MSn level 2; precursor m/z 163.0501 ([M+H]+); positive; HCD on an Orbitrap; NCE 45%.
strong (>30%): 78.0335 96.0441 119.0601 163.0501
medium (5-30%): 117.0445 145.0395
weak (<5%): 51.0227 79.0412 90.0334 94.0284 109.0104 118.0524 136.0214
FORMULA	C8H6N2O2
NAME	Imidazo[1,2-a]pyridine-5-carboxylic acid
SMILES	n12ccnc1cccc2C(=O)O
